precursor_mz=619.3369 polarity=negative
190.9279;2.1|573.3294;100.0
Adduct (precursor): [M+HCOO]-
Monoisotopic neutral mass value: 574.3382
Formula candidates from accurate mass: C35H49ClF2O2 (-0.4 ppm), C33H45F3N2O3 (+0.8 ppm), C25H44F2N8O5 (-2.7 ppm), C26H42F4N8O2 (+3.5 ppm), C33H51ClN2O2S (+4.7 ppm); 124 CHNOPSFCl formulas within 5 ppm
Top-ranked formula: C33H45F3N2O3
Fragmentation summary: 573.3294 C33H44F3N2O3-
Give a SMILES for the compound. CC1(C)CCC2(C(=O)NCC(F)(F)F)CCC3(C)C(C(=O)CC4C5(C)C=C(C#N)C(=O)C(C)(C)C5CCC43C)C2C1
What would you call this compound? CDDO-dhTFEA
Instrument: Orbitrap ID-X
Energy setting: NCE 15%
